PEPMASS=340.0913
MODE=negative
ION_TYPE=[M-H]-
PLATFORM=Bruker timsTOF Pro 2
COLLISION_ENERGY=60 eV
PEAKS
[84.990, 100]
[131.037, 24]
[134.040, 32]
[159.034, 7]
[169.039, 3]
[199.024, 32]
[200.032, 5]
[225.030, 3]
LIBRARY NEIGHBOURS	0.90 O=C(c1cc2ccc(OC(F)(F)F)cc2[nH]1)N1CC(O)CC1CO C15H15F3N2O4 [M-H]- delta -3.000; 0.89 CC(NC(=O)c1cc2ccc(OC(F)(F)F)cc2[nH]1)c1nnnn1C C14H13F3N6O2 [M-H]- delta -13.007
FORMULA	C15H14F3N3O3
FRAGMENTS	200.032 C9H5F3NO-, 131.037 C8H5NO-, 84.990 CF3O-
SMILES	CNC(=O)C1CN(C(=O)c2cc3ccc(OC(F)(F)F)cc3[nH]2)C1
NAME	N-methyl-1-[6-(trifluoromethoxy)-1H-indole-2-carbonyl]azetidine-3-carboxamide
